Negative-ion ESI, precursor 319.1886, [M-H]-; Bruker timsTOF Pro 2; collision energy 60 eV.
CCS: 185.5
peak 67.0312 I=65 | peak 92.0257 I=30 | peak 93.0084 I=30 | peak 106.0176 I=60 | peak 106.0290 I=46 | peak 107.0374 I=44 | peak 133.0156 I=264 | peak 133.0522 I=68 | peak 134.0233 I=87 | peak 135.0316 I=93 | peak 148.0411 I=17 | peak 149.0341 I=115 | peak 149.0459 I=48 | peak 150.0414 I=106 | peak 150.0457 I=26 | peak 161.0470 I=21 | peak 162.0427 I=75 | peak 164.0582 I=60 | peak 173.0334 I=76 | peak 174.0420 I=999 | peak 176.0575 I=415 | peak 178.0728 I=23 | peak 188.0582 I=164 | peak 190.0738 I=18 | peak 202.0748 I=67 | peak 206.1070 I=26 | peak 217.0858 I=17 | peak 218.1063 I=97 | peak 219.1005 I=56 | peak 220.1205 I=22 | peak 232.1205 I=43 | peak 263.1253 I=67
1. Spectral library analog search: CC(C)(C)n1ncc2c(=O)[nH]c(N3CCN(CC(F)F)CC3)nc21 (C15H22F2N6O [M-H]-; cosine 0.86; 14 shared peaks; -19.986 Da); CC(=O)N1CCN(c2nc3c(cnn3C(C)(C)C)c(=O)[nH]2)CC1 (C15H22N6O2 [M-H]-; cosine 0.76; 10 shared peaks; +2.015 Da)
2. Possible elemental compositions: C15H24N6O2 (-0.6 ppm), C10H25ClN10 (+2.1 ppm), C12H25FN6O3 (-4.2 ppm), C15H26F6 (+6.3 ppm), C17H30F2OS (-8.3 ppm); 19 CHNOPSFCl formulas within 10 ppm
3. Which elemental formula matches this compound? C15H24N6O2
4. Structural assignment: C1CN(c2nc3c(cnn3C(C)(C)C)c(=O)[nH]2)CCN1CCO
